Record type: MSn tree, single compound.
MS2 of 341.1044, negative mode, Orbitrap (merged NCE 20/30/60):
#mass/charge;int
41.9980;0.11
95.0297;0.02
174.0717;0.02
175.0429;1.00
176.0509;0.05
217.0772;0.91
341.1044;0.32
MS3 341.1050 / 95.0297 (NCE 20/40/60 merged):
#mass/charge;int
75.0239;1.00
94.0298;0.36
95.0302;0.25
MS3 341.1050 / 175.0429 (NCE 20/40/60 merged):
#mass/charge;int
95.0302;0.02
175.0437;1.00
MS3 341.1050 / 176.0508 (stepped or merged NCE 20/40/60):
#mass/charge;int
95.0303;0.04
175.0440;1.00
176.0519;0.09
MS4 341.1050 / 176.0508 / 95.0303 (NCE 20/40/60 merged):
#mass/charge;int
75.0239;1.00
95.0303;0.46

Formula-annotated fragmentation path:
C17H14FN4O3-, minus C11H10N4O3 gives C6H4F-
- Adduct: [M-H]-
- Based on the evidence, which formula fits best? C17H15FN4O3
- Deduced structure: n1(C(C)C(=O)Nc2cc(C)no2)nc(-c2ccc(F)cc2)ccc1=O
